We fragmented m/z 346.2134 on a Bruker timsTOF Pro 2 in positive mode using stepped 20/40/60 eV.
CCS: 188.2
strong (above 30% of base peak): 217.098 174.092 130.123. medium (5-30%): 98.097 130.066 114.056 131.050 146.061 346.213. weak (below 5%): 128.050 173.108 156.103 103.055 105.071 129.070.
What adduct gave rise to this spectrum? [M+H]+. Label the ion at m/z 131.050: C9H7O+. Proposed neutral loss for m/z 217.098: C7H15NO. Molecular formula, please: C19H27N3O3. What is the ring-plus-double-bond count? 8. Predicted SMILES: COC1CCN(C(=O)NCCN2CCc3ccccc3C2=O)C(C)C1.
